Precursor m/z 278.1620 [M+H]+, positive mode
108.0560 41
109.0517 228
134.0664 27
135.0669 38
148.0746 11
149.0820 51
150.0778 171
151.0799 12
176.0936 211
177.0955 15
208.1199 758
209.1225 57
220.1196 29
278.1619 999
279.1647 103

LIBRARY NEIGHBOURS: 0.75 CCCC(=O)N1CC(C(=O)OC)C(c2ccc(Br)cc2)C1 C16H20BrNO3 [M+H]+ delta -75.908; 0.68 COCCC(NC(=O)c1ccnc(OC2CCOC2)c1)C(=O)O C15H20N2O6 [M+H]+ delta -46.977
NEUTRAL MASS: 277.1539
FORMULA: C13H19N5O2
FRAGMENTS: 208.1199 C9H14N5O+; 176.0936 C8H10N5+; 150.0778 C6H8N5+
SMILES: COCCN(c1cc(C)nc2ncnn12)C1CCOC1
INSTRUMENT: Bruker timsTOF Pro 2
COLLISION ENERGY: 20/40/60 eV combined
CCS: 161.9
